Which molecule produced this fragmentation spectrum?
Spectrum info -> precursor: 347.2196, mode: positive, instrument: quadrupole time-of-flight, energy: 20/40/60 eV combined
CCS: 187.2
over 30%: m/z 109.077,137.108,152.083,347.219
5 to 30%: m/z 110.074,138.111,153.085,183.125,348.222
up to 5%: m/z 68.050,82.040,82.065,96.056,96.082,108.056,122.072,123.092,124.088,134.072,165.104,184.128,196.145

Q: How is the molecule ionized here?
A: [M+H]+
Q: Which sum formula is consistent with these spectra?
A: C17H26N6O2
Q: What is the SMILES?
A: CCn1nc(C)c(CC(=O)N(C)CC2OCCC2c2ncn[nH]2)c1C
